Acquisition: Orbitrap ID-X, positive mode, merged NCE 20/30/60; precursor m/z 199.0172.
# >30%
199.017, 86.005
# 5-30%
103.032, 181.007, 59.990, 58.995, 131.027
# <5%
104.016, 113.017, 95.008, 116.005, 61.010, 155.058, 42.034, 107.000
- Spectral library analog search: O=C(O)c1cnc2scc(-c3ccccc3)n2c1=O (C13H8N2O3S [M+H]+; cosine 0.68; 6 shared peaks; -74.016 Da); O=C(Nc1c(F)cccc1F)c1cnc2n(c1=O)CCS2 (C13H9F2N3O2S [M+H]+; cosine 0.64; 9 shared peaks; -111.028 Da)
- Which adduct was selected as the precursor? [M+H]+
- How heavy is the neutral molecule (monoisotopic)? 198.0099
- Formulas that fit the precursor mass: C7H6N2O3S (+0.1 ppm), C5H8F2N2S2 (+1.1 ppm), C6H8ClFO4 (+2.1 ppm), C5H8FO5P (+3.0 ppm), C7H4ClFN4 (-4.7 ppm); 7 CHNOPSFCl formulas within 5 ppm
- Composition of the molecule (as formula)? C7H6N2O3S
- What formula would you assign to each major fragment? 181.007 C7H5N2O2S+, 113.017 C4H5N2S+, 58.995 C2H3S+
- Notes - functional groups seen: carboxylic acid, thioether, pyrimidine
- Can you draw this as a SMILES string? O=C(O)c1cnc2n(c1=O)CCS2
